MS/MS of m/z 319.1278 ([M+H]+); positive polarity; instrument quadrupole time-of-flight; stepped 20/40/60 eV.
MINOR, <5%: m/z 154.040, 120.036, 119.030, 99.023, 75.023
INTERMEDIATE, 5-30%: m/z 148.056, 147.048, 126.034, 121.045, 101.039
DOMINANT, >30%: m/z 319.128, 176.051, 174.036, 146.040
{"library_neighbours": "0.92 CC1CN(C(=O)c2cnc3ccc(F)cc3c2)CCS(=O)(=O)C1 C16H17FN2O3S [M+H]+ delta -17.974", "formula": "C17H19FN2OS", "fragments": "176.051 C10H7FNO+, 174.036 C10H5FNO+, 148.056 C9H7FN+, 147.048 C9H6FN+, 146.040 C9H5FN+, 126.034 C9H4N+", "smiles": "CSCC1CCCN(C(=O)c2ccc(F)c3ccncc23)C1"}
